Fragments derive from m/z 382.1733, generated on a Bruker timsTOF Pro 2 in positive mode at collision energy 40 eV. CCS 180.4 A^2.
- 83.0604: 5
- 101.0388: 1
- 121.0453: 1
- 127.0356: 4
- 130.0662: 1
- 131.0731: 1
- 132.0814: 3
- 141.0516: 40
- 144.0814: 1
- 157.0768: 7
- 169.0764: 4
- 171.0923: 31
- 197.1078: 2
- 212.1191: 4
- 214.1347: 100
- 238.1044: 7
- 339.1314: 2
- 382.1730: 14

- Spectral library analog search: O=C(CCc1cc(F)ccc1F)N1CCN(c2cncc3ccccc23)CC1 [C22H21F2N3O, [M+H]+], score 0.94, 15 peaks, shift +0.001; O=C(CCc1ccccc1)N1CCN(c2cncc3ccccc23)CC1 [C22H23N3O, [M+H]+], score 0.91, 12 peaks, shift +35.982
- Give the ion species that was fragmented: [M+H]+
- Formula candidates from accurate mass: C9H20F5N9O2 (0.0 ppm), C14H28N3O7P (-1.2 ppm), C22H21F2N3O (+2.0 ppm), C17H27F3NO3P (-5.4 ppm), C21H29ClFNS (-8.7 ppm); 78 CHNOPSFCl formulas within 10 ppm
- State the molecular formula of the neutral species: C22H21F2N3O
- Functional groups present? amide, benzene ring, pyridine, piperazine, aryl fluoride
- What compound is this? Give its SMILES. O=C(CCc1cccc(F)c1F)N1CCN(c2cncc3ccccc23)CC1
- Which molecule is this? 3-(2,3-difluorophenyl)-1-[4-(isoquinolin-4-yl)piperazin-1-yl]propan-1-one
